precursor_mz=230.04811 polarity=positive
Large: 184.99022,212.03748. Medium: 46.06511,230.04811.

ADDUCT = [M+H]+
CANDIDATE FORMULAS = C9H11NO4S (-0.2 ppm), C8H9FN3O2P (-3.5 ppm), C6H9F2NO6 (+4.5 ppm); 8 CHNOPSFCl formulas within 5 ppm
FORMULA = C9H11NO4S
SMILES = CN(C)S(=O)(=O)c1ccccc1C(=O)O
INSTRUMENT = Orbitrap ID-X
COLLISION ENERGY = NCE 15%
